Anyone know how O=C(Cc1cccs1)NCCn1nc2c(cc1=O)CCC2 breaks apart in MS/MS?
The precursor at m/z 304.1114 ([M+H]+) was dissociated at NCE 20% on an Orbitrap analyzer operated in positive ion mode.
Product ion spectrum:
mzs = np.array([168.0478,304.1116,163.0866,180.1132,137.0709,125.0055])
intensities = np.array([100,49,38,21,3,2])
label = ["C8H10NOS+","C15H18N3O2S+","C9H11N2O+","C9H14N3O+","C7H9N2O+","C6H5OS+"]
